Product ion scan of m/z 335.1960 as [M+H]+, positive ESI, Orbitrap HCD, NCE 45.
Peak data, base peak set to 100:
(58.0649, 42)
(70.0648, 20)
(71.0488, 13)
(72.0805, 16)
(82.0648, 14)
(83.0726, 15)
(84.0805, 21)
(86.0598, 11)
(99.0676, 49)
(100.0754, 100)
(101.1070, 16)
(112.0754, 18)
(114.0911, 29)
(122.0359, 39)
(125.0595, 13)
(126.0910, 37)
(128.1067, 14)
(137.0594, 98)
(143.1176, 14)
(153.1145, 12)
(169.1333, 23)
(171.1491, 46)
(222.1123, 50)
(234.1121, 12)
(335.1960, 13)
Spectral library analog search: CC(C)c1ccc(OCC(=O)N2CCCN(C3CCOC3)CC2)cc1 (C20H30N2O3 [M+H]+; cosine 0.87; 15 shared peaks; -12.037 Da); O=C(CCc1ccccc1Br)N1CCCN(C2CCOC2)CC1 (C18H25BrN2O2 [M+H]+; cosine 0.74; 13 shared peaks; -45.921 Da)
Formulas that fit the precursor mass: C16H28F2N2OS (-0.9 ppm), C12H27N6O3P (+1.5 ppm), C18H26N2O4 (-1.6 ppm), C19H27FN2S (+2.5 ppm), C11H23FN8O3 (+3.0 ppm); 12 CHNOPSFCl formulas within 5 ppm
Elemental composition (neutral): C18H26N2O4
What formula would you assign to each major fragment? 222.1123 C12H16NO3+, 137.0594 C8H9O2+, 100.0754 C5H10NO+
Degrees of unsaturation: 7
Resolved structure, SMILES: COc1ccccc1OCC(=O)N1CCCN(C2CCOC2)CC1
